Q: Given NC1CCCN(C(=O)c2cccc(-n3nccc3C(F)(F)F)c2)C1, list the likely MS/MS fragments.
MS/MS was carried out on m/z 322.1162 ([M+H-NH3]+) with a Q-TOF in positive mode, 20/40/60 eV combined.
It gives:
m/e | norm. int.
----- | -----
239.043 | 100
211.049 | 33
322.118 | 29
191.042 | 7
212.094 | 3
90.032 | 3
